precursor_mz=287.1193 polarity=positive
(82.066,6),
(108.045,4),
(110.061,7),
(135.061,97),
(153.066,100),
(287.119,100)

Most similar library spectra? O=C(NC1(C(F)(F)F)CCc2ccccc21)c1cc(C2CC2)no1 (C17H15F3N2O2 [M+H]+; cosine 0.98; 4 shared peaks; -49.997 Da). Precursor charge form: [M+H]+. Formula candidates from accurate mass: C7H17F2N6O2P (+0.5 ppm), C16H15FN2O2 (+0.9 ppm), C19H14N2O (+4.9 ppm); 32 CHNOPSFCl formulas within 10 ppm. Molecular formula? C16H15FN2O2. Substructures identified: amide; benzene ring; aryl fluoride. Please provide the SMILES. O=C(NC1CCc2cc(F)ccc21)c1cc(C2CC2)no1. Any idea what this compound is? 3-cyclopropyl-N-(5-fluoro-2,3-dihydro-1H-inden-1-yl)-1,2-oxazole-5-carboxamide. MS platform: Bruker timsTOF Pro 2. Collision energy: 20 eV. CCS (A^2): 175.6.
